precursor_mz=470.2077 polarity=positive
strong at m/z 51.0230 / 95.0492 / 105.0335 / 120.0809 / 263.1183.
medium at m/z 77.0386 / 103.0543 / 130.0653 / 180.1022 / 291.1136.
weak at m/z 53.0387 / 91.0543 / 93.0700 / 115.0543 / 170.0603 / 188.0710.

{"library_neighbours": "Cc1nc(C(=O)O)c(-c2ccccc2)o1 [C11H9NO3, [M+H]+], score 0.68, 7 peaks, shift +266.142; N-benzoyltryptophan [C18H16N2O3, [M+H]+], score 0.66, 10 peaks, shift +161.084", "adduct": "[M+H]+", "candidate_formulas": "C20H29ClFN7O3 (0.0 ppm), C28H27N3O4 (+0.6 ppm), C25H31ClF3NO2 (+1.9 ppm), C21H24FN9O3 (+3.9 ppm); 103 CHNOPSFCl formulas within 5 ppm", "formula": "C28H27N3O4", "smiles": "COC(=O)C(Cc1ccccc1)NC(=O)C(Cc1c[nH]c2ccccc12)NC(=O)c1ccccc1", "instrument": "Orbitrap ID-X, MSn scans merged into one pseudo-MS2", "collision_energy": "NCE 15/20/40/60 merged"}
